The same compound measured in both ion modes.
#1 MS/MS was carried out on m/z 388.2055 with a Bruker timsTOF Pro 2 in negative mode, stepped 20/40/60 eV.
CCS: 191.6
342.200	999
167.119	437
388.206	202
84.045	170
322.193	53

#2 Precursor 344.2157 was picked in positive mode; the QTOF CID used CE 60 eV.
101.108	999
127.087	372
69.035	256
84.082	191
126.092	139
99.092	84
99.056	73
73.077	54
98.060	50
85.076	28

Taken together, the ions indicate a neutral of 343.2073 from 388.2055 as [M+HCOO]-, 343.2084 from 344.2157 as [M+H]+.
Formula	C17H27F2N3O2
Fragments	from the [M+HCOO]- precursor, 342.200 C17H26F2N3O2-, 322.193 C17H25FN3O2-, 167.119 C9H15N2O-, 84.045 C4H6NO-
Smiles	C1CC1C(=O)N1CCCN(C(=O)NCC2CCC(F)(F)CC2)CC1
